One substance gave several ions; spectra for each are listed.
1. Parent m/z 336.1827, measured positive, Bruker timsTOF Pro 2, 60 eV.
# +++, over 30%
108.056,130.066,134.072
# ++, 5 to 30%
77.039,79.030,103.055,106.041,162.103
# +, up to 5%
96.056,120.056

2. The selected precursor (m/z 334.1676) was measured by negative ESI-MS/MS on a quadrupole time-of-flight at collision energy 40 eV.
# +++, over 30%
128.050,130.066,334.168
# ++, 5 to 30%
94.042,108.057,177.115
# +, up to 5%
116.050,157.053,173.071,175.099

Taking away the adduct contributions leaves 335.1754 from 336.1827 as [M+H]+; 335.1749 from 334.1676 as [M-H]-.
1. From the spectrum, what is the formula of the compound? C19H21N5O
2. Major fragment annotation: from the [M+H]+ precursor, 162.103 C9H12N3+, 134.072 C7H8N3+, 130.066 C9H8N+, 108.056 C5H6N3+, 79.030 C4H3N2+
3. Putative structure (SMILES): O=C(Cc1c[nH]c2ccccc12)NC1CCCN(c2ncccn2)C1
